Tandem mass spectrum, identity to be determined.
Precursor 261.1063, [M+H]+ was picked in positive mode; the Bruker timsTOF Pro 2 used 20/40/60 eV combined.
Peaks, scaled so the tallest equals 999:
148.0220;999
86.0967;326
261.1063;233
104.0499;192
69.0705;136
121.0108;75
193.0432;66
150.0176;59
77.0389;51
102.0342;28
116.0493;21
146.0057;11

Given [M+H]+, one obtains M = 261.1063 - 1.0073 = 260.0990 Da.
Mass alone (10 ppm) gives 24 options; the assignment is C14H16N2OS, error +2.7 ppm, RDBE 8.
Consistent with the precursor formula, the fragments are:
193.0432 C9H9N2OS+, loss of C5H8
148.0220 C8H6NS+, loss of C6H11NO
121.0108 C7H5S+, loss of C7H12N2O
104.0499 C7H6N+, loss of C7H11NOS
86.0967 C5H12N+, loss of C9H5NOS
77.0389 C6H5+, loss of C8H12N2OS; phenyl
69.0705 C5H9+, loss of C9H8N2OS
On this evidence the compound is 2-[(3-cyanophenyl)sulfanyl]-N-(cyclobutylmethyl)acetamide (C14H16N2OS), SMILES N#Cc1cccc(SCC(=O)NCC2CCC2)c1.
